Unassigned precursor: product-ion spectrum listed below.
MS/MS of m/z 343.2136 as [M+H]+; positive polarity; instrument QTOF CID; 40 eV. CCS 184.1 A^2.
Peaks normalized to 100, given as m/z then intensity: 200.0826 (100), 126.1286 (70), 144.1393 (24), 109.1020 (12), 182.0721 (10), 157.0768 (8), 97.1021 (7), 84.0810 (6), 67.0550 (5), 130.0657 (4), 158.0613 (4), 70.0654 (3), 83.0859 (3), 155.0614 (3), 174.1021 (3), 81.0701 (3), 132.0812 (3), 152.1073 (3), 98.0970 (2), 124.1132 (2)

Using [M+H]+, the arithmetic 343.2136 - 1.0073 gives 342.2063 Da for M.
33 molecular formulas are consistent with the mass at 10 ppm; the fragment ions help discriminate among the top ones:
C19H26N4O2 +2.2 ppm, 99%
C9H24F2N10O2 +3.4 ppm, 96%
C11H30N6O4S +4.1 ppm, 83%
C17H25F3N4 +9.3 ppm, 81%
Fragments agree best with C19H26N4O2, which has 9 rings plus double bonds and a +2.2 ppm error.
Consistent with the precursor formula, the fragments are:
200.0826 C11H10N3O+, loss of C8H17NO
182.0721 C11H8N3+, loss of C8H19NO2
157.0768 C10H9N2+, loss of C9H18N2O2
144.1393 C8H18NO+, loss of C11H9N3O
126.1286 C8H16N+, loss of C11H11N3O2
109.1020 C8H13+, loss of C11H14N4O2
97.1021 C7H13+, loss of C12H14N4O2
Pieces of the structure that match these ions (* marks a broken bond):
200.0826 *C(=O)Nc1nn(C)cc1-c1ccccc1
157.0768 *c1nn(C)cc1-c1ccccc1
144.1393 *N1CCC(O)CC(C)(C)C1
126.1286 *C1CCN(*)CC(C)(C)C1
We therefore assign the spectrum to Cn1cc(-c2ccccc2)c(NC(=O)N2CCC(O)CC(C)(C)C2)n1, a compound of formula C19H26N4O2.
